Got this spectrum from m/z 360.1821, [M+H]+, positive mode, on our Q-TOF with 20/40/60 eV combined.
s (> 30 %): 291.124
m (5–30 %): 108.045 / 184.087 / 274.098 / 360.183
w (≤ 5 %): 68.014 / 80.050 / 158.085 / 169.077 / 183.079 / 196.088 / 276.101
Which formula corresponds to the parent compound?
C21H21N5O
Assigned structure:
Cc1c(C#N)c(NCc2cc(OC3CCNC3)ccn2)nc2ccccc12
